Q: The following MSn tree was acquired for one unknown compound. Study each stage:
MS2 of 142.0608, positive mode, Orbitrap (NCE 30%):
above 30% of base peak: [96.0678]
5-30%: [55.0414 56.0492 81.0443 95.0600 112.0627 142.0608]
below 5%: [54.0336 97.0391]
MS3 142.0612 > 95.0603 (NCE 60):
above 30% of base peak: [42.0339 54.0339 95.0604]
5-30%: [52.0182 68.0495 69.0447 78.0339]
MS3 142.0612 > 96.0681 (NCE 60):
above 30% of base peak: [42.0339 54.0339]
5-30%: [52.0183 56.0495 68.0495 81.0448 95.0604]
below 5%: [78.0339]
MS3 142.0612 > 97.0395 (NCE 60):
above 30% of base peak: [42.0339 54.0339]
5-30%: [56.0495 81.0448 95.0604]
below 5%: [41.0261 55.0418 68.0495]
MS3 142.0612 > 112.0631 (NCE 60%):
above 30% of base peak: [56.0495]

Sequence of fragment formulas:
C5H8N3O2+ -(HNO2)-> C5H7N2+
C5H8N3O2+ -(NO2)-> C5H8N2+
C5H8N3O2+ -(CH3NO)-> C4H5N2O+
C5H8N3O2+ -(NO)-> C5H8N2O+
Ionized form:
[M+H]+
What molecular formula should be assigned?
C5H7N3O2
Proposed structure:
Cc1ncc([N+](=O)[O-])n1C
Assigned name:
dimetridazole
